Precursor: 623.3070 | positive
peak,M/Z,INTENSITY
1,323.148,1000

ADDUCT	[2M+Na]+
FORMULA	C16H20N4O2
FRAGMENTS	323.148 C16H20N4NaO2+
RDBE	9
INSTRUMENT	Bruker timsTOF Pro 2
COLLISION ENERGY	40 eV
CCS	242.3
